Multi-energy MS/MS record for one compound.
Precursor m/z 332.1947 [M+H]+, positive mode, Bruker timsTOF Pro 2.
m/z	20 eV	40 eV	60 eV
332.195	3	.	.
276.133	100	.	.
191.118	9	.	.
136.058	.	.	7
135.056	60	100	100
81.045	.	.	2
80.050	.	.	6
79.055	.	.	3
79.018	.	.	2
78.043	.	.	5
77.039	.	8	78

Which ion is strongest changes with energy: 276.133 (C12H17F3N3O+) at the low end, 135.056 (C7H7N2O+) at the high end.
Fragmentation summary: 276.133 C12H17F3N3O+; 135.056 C7H7N2O+. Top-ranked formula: C16H24F3N3O. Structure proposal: CCCN(CC(F)(F)F)C(=O)c1cc(C2CC2)n(C(C)(C)C)n1. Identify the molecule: 1-tert-butyl-5-cyclopropyl-N-propyl-N-(2,2,2-trifluoroethyl)-1H-pyrazole-3-carboxamide.
